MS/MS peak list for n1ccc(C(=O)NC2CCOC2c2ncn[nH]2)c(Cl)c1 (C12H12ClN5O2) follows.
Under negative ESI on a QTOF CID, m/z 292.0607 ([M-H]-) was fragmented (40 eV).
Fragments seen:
ions = {82.041: (7, "C3H4N3-"), 96.021: (6, "C3H2N3O-"), 106.041: (19, "C5H4N3-"), 108.057: (12, "C5H6N3-"), 135.067: (3, "C6H7N4-"), 136.050: (13, "C6H6N3O-"), 149.048: (6, "C6H5N4O-"), 179.058: (100, "C7H7N4O2-")}
CCS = 163.3
